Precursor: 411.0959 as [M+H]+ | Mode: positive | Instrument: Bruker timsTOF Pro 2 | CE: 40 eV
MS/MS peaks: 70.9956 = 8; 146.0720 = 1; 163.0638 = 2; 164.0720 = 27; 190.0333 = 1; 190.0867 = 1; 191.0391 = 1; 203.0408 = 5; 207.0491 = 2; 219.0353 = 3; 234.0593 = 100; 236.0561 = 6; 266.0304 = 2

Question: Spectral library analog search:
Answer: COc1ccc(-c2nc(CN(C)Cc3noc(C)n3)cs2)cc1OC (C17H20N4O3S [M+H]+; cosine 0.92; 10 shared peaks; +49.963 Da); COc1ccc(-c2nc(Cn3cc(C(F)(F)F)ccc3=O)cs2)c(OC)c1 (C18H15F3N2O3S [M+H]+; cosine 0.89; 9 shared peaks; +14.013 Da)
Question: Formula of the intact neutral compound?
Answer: C20H18N4O2S2
Question: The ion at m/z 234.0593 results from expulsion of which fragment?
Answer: C8H7N3S
Question: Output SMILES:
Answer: COc1ccc(-c2nc(CSc3ncn(-c4ccccc4)n3)cs2)cc1OC
